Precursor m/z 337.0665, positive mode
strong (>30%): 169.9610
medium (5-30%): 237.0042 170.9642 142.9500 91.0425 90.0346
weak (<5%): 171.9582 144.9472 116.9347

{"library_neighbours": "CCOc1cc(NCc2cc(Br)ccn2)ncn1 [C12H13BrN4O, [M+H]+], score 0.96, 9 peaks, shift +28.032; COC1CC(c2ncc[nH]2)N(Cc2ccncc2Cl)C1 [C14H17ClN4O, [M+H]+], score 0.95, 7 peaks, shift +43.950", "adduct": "[M+H]+", "formula": "C14H17BrN4O", "precursor_ion": "C14H18BrN4O+", "smiles": "COC1CC(c2ncc[nH]2)N(Cc2cncc(Br)c2)C1", "name": "3-bromo-5-{[(4R)-2-(1H-imidazol-2-yl)-4-methoxypyrrolidin-1-yl]methyl}pyridine", "instrument": "Bruker timsTOF Pro 2", "collision_energy": "60 eV", "ccs": "166.5"}
